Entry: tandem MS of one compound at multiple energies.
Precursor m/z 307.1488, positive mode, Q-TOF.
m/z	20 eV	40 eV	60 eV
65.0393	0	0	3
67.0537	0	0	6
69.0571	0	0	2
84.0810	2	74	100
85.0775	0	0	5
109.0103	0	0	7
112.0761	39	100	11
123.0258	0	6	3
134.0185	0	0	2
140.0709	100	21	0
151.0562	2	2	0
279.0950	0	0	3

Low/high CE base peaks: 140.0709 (C7H10NO2+) / 84.0810 (C5H10N+).
adduct: [M+H]+
fragments: 140.0709 C7H10NO2+, 112.0761 C6H10NO+, 84.0810 C5H10N+
formula: C16H22N2O2S
name: 2-(2-oxopiperidin-1-yl)-N-[2-(phenylsulfanyl)propyl]acetamide
smiles: CC(CNC(=O)CN1CCCCC1=O)Sc1ccccc1
